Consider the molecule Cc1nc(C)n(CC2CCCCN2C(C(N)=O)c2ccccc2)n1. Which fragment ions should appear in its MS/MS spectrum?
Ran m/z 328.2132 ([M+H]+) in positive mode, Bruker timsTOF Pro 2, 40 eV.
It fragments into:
|m/z|RA|
|---|---|
|79.0547|12|
|81.0706|9|
|82.0655|10|
|91.0549|5|
|96.0811|10|
|97.0893|6|
|98.0969|73|
|106.0657|100|
|118.0660|3|
|126.0920|40|
|134.0609|41|
|174.1280|7|
|186.1284|94|
|195.1603|3|
|201.1393|4|
|202.1235|11|
|213.1383|3|
|214.1234|4|
|231.1497|22|
|283.1920|6|
